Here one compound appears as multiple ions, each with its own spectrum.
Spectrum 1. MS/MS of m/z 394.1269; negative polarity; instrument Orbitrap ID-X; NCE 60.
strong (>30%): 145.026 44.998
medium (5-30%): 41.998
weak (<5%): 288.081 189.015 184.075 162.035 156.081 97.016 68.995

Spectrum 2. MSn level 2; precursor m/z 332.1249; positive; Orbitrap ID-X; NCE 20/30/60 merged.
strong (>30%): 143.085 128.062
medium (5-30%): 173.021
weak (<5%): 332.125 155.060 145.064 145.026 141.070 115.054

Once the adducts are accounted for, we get 349.1287 from 394.1269 as [M+HCOO]-, 349.1282 from 332.1249 as [M+H-H2O]+.
1. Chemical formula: C19H18F3NO2
2. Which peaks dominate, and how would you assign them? from the [M+HCOO]- precursor, 41.998 CNO-
3. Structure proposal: O=C(NCC1(O)CCc2ccccc2C1)c1ccccc1C(F)(F)F
